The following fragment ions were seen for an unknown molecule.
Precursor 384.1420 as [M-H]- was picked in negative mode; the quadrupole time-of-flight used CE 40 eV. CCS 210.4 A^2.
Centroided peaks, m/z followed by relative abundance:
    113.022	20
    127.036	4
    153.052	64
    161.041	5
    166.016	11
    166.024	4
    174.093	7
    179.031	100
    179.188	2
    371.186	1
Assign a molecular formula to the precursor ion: C22H20F2NO3-. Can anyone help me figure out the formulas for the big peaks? 179.031 C10H5F2O-, 174.093 C11H12NO-, 161.041 C10H6FO-, 153.052 C9H7F2-, 113.022 C6H3F2-. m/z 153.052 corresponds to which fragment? C9H7F2-. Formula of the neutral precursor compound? C22H21F2NO3. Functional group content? carboxylic acid; amide; benzene ring; piperidine; aryl fluoride. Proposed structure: O=C(C1CC1c1ccc(F)c(F)c1)N1CCC(C(=O)O)(c2ccccc2)CC1.
